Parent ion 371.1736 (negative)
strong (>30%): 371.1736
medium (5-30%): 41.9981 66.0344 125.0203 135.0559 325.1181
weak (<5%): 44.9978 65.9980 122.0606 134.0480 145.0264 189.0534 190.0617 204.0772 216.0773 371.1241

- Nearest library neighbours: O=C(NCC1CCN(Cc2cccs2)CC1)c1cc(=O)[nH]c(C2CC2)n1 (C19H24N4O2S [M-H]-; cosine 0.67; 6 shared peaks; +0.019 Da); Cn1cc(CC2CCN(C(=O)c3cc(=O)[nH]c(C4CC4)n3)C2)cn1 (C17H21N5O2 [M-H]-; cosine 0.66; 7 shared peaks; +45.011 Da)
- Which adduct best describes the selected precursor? [M-H]-
- Neutral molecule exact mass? 372.1798
- Formula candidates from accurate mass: C13H30Cl2N6O2 (+0.4 ppm), C12H24N10O2S (+1.2 ppm), C16H33FO4S2 (+1.2 ppm), C16H31ClF2N2OS (-1.3 ppm), C19H24N4O4 (+3.0 ppm); 35 CHNOPSFCl formulas within 5 ppm
- Predicted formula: C19H24N4O4
- Any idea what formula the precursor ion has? C19H23N4O4-
- Can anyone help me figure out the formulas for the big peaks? 216.0773 C11H10N3O2-, 190.0617 C9H8N3O2-, 135.0559 C7H7N2O-, 134.0480 C7H6N2O-, 66.0344 C4H4N-, 41.9981 CNO-
- Suggested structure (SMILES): O=C(c1cc(=O)[nH]c(C2CC2)n1)N1CC2COCC2(C(=O)N2CCCC2)C1
- MS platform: Orbitrap ID-X
- CE: stepped or merged NCE 20/60
